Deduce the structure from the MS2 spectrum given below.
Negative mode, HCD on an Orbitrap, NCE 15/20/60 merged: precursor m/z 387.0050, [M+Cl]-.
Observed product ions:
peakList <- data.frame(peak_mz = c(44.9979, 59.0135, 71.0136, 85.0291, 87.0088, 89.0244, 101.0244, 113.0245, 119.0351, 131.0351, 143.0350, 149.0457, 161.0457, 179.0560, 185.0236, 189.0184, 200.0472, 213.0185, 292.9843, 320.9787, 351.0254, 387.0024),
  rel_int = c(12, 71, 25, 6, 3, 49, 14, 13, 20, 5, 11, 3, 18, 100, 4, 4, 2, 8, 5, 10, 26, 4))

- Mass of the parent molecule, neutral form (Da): 352.0350
- What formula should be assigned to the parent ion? C16H13Cl2O7-
- Main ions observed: 213.0185 C12H5O4-, 185.0236 C11H5O3-, 113.0245 C5H5O3-, 85.0291 C4H5O2-
- Molecular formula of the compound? C16H13ClO7
- Ontology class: Phenylpropanoids and polyketides / Isocoumarins and derivatives
- functional_groups: ketone; phenol; alcohol; methoxy; benzene ring
- Inferred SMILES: COC1=C(Cl)C(C)(O)c2c(oc(=O)c3c(O)cc(OC)cc23)C1=O
- Name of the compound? (1R)-2-chloro-1,7-dihydroxy-3,9-dimethoxy-1-methylbenzo[c]chromene-4,6-dione
